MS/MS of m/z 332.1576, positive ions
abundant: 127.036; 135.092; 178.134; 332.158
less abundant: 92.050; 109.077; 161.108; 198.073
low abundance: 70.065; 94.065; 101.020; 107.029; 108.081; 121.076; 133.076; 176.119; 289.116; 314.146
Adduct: [M+H]+
Formula: C18H19F2N3O
Fragments: 178.134 C10H16N3+; 135.092 C8H11N2+; 127.036 C7H5F2+; 109.077 C6H9N2+; 92.050 C6H6N+
Groups: amide, benzene ring, pyridine, piperazine, aryl fluoride
Smiles: c1cc(CC(=O)N2CCN(c3cc(C)ccn3)CC2)cc(F)c1F
Name: 2-(3,4-difluorophenyl)-1-[4-(4-methylpyridin-2-yl)piperazin-1-yl]ethan-1-one
Instrument: Bruker timsTOF Pro 2
Collision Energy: stepped 20/40/60 eV
Ccs: 166.9
